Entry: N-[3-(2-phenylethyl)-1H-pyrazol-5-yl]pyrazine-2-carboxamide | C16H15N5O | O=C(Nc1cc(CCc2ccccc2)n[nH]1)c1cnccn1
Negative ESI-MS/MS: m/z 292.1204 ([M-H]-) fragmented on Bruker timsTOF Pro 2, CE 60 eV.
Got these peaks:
(212.083,11)
(212.072,10)
(121.028,100)
